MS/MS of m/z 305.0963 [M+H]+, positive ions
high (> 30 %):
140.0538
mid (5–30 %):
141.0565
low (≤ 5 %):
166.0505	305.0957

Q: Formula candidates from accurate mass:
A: C8H16N8OS2 (+0.6 ppm), C15H16N2O3S (+2.8 ppm), C9H17N6O2PS (+6.2 ppm); 59 CHNOPSFCl formulas within 10 ppm
Q: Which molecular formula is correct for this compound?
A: C15H16N2O3S
Q: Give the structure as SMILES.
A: CCC(C)(NC(=O)c1ccc(C(=O)O)cc1)c1nccs1
Q: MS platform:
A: Bruker timsTOF Pro 2
Q: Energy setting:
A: 20 eV
Q: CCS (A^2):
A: 172.4
